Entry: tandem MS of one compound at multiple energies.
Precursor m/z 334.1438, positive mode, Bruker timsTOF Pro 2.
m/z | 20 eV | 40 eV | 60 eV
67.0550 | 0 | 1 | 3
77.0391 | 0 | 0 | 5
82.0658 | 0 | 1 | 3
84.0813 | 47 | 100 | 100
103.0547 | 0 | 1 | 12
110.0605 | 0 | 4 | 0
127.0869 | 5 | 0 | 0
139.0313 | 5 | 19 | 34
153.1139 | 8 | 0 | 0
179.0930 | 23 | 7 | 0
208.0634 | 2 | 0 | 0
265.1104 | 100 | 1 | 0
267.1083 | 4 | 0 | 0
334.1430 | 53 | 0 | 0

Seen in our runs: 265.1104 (C14H18ClN2O+) tops the low-energy scan, 84.0813 (C5H10N+) tops the high-energy scan.
Q: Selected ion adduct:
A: [M+H]+
Q: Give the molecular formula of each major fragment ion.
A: 265.1104 C14H18ClN2O+; 179.0930 C8H11N4O+; 139.0313 C8H8Cl+; 103.0547 C8H7+; 84.0813 C5H10N+
Q: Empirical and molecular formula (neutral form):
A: C16H20ClN5O
Q: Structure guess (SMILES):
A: Cc1ccc(Cl)cc1CNC(=O)N1CCCC(n2cncn2)C1
